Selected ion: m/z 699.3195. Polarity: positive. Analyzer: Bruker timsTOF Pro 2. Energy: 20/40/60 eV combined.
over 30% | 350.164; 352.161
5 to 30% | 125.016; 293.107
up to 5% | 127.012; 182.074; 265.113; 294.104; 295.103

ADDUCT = [2M+H]+
FORMULA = C18H24ClN3O2
DIAGNOSTIC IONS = 125.016 = chlorobenzyl
GROUPS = amide; lactam; tertiary amine; benzene ring; piperazine; aryl chloride
SMILES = CCN1CC(C(=O)N2CCN(Cc3ccccc3Cl)CC2)CC1=O
